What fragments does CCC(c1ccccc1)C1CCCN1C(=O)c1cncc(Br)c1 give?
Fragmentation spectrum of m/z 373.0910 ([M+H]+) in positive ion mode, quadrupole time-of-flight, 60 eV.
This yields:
<pre>
70.0657/100 = C4H8N+;
78.0343/20 = C5H4N+;
91.0547/95 = C7H7+;
117.0702/28 = C9H9+;
130.9496/19;
155.9450/78 = C5H3BrN+;
156.9530/63 = C5H4BrN+;
157.9604/39 = C5H5BrN+;
158.0974/22 = C11H12N+;
159.1048/93 = C11H13N+;
183.9405/27 = C6H3BrNO+;
185.9553/66 = C6H5BrNO+
</pre>
